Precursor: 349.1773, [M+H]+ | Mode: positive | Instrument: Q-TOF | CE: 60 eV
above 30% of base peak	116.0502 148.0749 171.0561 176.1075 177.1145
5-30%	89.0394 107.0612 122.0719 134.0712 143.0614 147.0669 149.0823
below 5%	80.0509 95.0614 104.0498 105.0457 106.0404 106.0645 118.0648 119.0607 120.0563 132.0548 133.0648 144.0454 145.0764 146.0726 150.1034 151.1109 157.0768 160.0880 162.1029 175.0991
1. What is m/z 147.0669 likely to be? C7H7N4+
2. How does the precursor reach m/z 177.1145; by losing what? C10H8N2O
3. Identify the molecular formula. C19H20N6O
4. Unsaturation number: 13
5. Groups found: amide; aniline nitrogen; benzene ring; imidazole
6. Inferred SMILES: CCNc1cc2c(nn1)CCN(C(=O)c1cncn1-c1ccccc1)C2
